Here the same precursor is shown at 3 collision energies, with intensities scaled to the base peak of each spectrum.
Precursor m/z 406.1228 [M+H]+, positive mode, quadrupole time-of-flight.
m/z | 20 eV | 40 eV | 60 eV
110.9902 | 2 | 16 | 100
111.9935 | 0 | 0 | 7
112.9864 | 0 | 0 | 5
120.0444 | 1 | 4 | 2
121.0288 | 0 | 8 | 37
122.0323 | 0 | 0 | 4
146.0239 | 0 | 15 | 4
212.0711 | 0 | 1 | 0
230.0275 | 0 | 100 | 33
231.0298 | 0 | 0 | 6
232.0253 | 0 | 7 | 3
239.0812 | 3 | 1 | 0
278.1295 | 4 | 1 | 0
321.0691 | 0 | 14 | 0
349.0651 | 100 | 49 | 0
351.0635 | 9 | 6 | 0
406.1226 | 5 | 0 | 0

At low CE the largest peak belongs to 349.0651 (C19H13N2O3S+); by high CE, 110.9902 (C5H3OS+) is largest.
Q: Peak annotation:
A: 349.0651 C19H13N2O3S+, 321.0691 C18H13N2O2S+, 230.0275 C12H8NO2S+, 146.0239 C8H4NO2+, 110.9902 C5H3OS+
Q: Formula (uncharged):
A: C22H19N3O3S
Q: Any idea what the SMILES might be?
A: O=C(Nc1cccc(C(=O)NC2CC2)c1)c1ccc(NC(=O)c2cccs2)cc1
